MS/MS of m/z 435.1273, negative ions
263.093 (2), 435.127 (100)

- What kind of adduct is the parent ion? [M-H]-
- So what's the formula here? C23H18F2N4O3
- Any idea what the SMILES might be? O=C(COc1ccc(F)c(F)c1)N1CCc2c(nc3cc(-c4ccccc4)[nH]n3c2=O)C1
- Give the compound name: 6-[2-(3,4-difluorophenoxy)acetyl]-2-phenyl-5,6,7,8-tetrahydropyrazolo[1,5-a]pyrido[3,4-d]pyrimidin-9(1H)-one
- Instrument: Orbitrap ID-X
- Which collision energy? NCE 20%
